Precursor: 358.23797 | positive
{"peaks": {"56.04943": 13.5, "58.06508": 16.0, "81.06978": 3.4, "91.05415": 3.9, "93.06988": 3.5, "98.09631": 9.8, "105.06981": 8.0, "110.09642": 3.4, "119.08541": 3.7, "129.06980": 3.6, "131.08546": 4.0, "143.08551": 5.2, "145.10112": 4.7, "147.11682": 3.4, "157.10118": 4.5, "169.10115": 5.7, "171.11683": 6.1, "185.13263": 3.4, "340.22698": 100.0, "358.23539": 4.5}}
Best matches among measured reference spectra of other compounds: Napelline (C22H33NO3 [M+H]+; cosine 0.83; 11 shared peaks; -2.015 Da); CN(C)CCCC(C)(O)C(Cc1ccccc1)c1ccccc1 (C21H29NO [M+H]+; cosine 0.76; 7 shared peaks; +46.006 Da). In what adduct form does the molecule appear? [M+H]+. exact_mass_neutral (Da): 357.2304. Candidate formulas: C22H31NO3 (+0.8 ppm), C19H32FNO4 (-2.4 ppm), C17H32ClN5O (+3.2 ppm); 12 CHNOPSFCl formulas within 5 ppm. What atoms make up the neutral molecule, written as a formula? C22H31NO3. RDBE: 8. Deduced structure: C=C1C2CC3(C1O)C1CC4C5(C)CCC(O)C4(C1N(CC)C5)C3CC2=O. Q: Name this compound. Songorine. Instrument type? Orbitrap ID-X. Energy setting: NCE 60.
